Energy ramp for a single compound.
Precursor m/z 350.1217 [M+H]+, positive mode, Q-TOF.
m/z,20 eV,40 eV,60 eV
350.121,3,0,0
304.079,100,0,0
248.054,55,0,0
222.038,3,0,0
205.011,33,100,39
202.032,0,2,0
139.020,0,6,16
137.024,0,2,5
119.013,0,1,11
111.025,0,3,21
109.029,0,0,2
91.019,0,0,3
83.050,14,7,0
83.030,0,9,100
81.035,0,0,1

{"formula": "C15H18F3NO5", "smiles": "CCOC(=O)C(C)C(C)NC(=O)c1cccc(O)c1OC(F)(F)F", "name": "ethyl 3-{[3-hydroxy-2-(trifluoromethoxy)phenyl]formamido}-2-methylbutanoate"}
